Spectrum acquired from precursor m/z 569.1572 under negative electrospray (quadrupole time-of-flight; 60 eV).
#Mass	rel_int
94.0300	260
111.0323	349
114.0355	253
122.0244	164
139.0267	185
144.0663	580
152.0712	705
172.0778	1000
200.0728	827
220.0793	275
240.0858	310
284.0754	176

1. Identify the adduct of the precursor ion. [2M-H]-
2. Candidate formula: C10H14F3NO5
3. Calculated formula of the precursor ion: C20H27F6N2O10-
4. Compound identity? 2-{4-[2-(2,2,2-trifluoroethoxy)acetyl]morpholin-3-yl}acetic acid
5. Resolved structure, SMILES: O=C(O)CC1COCCN1C(=O)COCC(F)(F)F
